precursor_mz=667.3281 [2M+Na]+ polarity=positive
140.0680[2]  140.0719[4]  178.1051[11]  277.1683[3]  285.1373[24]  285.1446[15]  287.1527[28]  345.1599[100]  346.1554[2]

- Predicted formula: C17H23FN2O3
- Annotate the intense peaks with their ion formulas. 285.1373 C15H19FN2NaO+
- Which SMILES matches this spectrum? CCCN(CC(=O)O)C1CCCN(c2cc(C)ccc2F)C1=O
- Which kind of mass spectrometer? Bruker timsTOF Pro 2
- Collision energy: 60 eV
- CCS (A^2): 240.8
